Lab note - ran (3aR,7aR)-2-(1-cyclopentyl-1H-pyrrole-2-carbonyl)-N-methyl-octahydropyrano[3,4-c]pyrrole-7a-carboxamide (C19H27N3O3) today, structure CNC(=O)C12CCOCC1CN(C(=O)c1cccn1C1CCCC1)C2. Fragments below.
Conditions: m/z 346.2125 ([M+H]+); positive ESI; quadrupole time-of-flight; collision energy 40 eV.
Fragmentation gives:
162.092 ... 100, 126.092 ... 6, 94.029 ... 82
CCS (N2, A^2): 181.8
